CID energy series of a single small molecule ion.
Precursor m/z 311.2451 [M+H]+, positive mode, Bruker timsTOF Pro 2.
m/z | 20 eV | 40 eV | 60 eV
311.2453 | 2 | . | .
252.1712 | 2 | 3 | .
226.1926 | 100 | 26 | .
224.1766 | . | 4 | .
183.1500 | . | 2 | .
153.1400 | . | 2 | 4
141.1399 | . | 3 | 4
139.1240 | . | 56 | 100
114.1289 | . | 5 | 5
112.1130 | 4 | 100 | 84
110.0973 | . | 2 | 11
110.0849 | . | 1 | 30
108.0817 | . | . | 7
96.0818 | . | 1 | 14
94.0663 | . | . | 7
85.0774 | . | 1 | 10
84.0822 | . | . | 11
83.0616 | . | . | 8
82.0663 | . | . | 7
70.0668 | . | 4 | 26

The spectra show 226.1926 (C12H24N3O+) as the strongest signal at low energy, with 139.1240 (C8H15N2+) taking its place at high energy.
- Give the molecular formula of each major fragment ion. 226.1926 C12H24N3O+, 139.1240 C8H15N2+, 112.1130 C7H14N+, 110.0973 C7H12N+, 110.0849 C6H10N2+, 96.0818 C6H10N+, 85.0774 C4H9N2+, 84.0822 C5H10N+
- Empirical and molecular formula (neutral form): C16H30N4O2
- SMILES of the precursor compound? C1CC(N2CCN(C(=O)NC(C)C)CC2)C(=O)N(C(C)C)C1
